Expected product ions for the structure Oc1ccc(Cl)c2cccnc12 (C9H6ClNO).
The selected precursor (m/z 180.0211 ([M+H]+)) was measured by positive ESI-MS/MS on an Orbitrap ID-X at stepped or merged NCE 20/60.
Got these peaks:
peaks <- data.frame(peak_mz = c(180.0215, 162.0108, 145.0523, 144.0445, 127.0417, 126.0339, 117.0573, 116.0495),
  rel = c(100, 5, 25, 5, 8, 2, 31, 2),
  ann = c("C9H7ClNO+", "C9H5ClN+", "C9H7NO+", "C9H6NO+", "C9H5N+", "C9H4N+", "C8H7N+", "C8H6N+"))
